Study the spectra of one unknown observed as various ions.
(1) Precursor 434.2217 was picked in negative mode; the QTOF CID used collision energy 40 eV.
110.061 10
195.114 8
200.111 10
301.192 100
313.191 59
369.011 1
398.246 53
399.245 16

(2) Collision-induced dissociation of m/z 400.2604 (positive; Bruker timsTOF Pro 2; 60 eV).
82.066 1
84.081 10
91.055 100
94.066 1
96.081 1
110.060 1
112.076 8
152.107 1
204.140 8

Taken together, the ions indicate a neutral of 399.2523 from 434.2217 as [M+Cl]-; 399.2531 from 400.2604 as [M+H]+.
Question: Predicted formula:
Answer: C23H33N3O3
Question: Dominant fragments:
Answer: from the [M+H]+ precursor, 204.140 C13H18NO+, 112.076 C6H10NO+, 91.055 C7H7+, 84.081 C5H10N+
Question: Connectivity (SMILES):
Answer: O=C(NC1CN(Cc2ccccc2)CCC1CO)C1CCCN(C(=O)C2CC2)C1
